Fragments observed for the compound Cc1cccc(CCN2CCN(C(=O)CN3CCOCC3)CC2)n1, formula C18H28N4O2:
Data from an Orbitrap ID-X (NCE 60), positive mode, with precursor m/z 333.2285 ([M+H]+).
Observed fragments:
over 30%: 100.0753 [C5H10NO+], 98.0597 [C5H8NO+]
5 to 30%: 70.0648 [C4H8N+], 56.0492 [C3H6N+]
up to 5%: 72.0804 [C4H10N+], 126.0546 [C6H8NO2+], 120.0805 [C8H10N+]
